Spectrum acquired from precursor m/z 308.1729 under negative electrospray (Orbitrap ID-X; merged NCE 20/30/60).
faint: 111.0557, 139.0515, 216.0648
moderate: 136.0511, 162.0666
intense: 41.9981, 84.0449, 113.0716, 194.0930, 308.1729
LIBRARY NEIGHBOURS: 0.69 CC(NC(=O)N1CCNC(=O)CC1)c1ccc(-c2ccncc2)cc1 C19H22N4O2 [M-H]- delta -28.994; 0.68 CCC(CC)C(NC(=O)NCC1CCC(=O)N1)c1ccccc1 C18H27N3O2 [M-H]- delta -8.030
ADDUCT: [M-H]-
NEUTRAL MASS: 309.1801
CANDIDATE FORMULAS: C14H23N5O3 (+0.3 ppm), C9H24ClN9O (+3.0 ppm), C13H27NO7 (+4.6 ppm); 6 CHNOPSFCl formulas within 5 ppm
FORMULA: C14H23N5O3
FRAGMENTS: 194.0930 C9H12N3O2-, 162.0666 C8H8N3O-, 139.0515 C6H7N2O2-, 136.0511 C6H6N3O-, 113.0716 C5H9N2O-, 111.0557 C5H7N2O-, 84.0449 C4H6NO-, 41.9981 CNO-
DIAGNOSTIC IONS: 41.9981 = cyanate
SMILES: COCCn1nc(C)c(NC(=O)N2CCNC(=O)C2C)c1C
